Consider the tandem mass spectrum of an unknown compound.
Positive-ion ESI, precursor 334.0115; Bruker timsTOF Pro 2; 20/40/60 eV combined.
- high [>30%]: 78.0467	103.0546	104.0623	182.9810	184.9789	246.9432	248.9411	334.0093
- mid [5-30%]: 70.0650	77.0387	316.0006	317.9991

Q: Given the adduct [M+H]+, what is the neutral mass? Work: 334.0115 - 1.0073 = 333.0042 Da.
Elemental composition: C12H16BrNO3S, +2.4 ppm, RDBE 5.
Fragment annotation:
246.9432 C8H8BrO2S+, loss of C4H9NO
182.9810 C8H8Br+, loss of C4H9NO3S
104.0623 C8H8+, loss of C4H9BrNO3S
103.0546 C8H7+, loss of C4H10BrNO3S
77.0387 C6H5+, loss of C6H12BrNO3S; phenyl
Pretty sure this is Cc1cc(S(=O)(=O)N2CCC(O)C2)c(C)cc1Br - formula checks out as C12H16BrNO3S.
